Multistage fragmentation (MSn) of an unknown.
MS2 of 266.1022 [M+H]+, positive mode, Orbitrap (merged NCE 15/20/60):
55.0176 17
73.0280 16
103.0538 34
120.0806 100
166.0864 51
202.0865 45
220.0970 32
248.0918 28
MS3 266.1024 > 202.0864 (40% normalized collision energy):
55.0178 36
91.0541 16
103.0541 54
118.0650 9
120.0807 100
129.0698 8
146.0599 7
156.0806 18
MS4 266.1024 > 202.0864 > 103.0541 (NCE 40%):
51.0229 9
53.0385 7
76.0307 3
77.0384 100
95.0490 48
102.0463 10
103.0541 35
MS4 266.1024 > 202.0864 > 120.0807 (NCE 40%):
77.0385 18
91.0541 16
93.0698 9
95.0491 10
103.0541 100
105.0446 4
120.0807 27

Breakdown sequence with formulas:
C13H16NO5+ -(CH4O3)-> C12H12NO2+ -(C4H5NO2)-> C8H7+
C13H16NO5+ -(CH4O3)-> C12H12NO2+ -(C4H2O2)-> C8H10N+
formula: C13H15NO5
class: Amino acids, peptides, and analogues
smiles: O=C(O)CCC(=O)NC(Cc1ccccc1)C(=O)O
name: Succinic acid L-phenylalanine
